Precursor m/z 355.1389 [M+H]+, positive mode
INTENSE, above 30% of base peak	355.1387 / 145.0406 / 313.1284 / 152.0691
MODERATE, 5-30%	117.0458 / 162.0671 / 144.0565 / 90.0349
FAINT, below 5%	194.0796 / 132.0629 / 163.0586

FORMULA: C16H17F3N4O2
FRAGMENTS: 313.1284 C14H16F3N4O+, 152.0691 C6H9F3N+
SMILES: CC(=O)N1CC(NC(=O)c2cn3ccccc3n2)CCC1C(F)(F)F
NAME: N-[1-acetyl-6-(trifluoromethyl)piperidin-3-yl]imidazo[1,2-a]pyridine-2-carboxamide
INSTRUMENT: Bruker timsTOF Pro 2
COLLISION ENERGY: 20/40/60 eV combined
CCS: 173.4
